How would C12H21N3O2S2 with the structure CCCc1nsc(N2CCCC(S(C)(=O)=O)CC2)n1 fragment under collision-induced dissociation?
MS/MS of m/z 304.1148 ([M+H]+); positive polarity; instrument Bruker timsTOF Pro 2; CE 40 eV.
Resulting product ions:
  96.081: 0.21
  97.089: 0.23
  123.092: 0.19
  128.052: 0.59
  142.056: 0.25
  143.053: 0.15
  155.064: 0.34
  156.061: 0.36
  170.075: 0.96
  182.076: 0.21
  197.098: 0.22
  224.122: 1.00
